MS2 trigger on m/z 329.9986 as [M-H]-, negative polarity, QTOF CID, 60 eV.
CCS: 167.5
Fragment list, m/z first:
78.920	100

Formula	C12H14BrNO5
Smiles	O=C(O)CN(C(=O)c1coc(Br)c1)C1CCOCC1
